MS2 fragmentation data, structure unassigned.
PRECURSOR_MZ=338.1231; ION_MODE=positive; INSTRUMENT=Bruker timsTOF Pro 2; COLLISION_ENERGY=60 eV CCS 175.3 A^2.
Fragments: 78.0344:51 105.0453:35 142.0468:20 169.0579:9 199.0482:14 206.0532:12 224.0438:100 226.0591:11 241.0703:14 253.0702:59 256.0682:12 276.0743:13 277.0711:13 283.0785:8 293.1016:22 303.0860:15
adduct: [M+H]+
neutral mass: 337.1150
precursor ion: C15H15F3N5O+
neutral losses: CH3NO (formamide (or NH3 + CO)) to 293.1016
formula: C15H14F3N5O
rdbe: 10
name: 1-[2-(pyridin-2-yl)-6-(trifluoromethyl)pyrimidin-4-yl]pyrrolidine-3-carboxamide
smiles: NC(=O)C1CCN(c2cc(C(F)(F)F)nc(-c3ccccn3)n2)C1
